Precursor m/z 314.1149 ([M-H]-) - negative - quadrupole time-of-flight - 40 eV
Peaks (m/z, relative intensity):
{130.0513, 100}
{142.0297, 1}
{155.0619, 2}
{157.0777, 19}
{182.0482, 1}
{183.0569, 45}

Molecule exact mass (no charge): 315.1219. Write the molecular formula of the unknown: C16H17N3O4. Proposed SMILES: O=C(O)C1COCCN1C(=O)Cc1ccc(-n2cccn2)cc1.
